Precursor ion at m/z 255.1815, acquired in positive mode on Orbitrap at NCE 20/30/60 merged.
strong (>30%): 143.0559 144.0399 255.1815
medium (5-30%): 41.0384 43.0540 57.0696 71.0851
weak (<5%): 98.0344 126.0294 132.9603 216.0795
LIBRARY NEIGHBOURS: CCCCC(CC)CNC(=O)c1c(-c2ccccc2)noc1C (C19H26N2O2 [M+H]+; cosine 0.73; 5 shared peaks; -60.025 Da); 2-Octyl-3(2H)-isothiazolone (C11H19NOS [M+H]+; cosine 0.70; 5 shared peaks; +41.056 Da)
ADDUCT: [M+H]+
FORMULA: C12H22N4O2
FRAGMENTS: 143.0559 C4H7N4O2+, 126.0294 C4H4N3O2+, 71.0851 C5H11+, 57.0696 C4H9+, 43.0540 C3H7+, 41.0384 C3H5+
DIAGNOSTIC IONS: 57.0696 = butyl cation
SMILES: CCCCC(CC)CNC(=O)c1nn(C)c(=O)[nH]1
